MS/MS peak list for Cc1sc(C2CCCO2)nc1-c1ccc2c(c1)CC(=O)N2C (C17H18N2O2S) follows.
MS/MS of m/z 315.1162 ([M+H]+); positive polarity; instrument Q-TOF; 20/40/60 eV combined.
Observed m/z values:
315.118; 1.00 / 297.106; 0.18 / 217.057; 0.17 / 185.084; 0.09 / 188.053; 0.09 / 258.083; 0.09 / 245.075; 0.08 / 203.040; 0.07
CCS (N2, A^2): 179.8
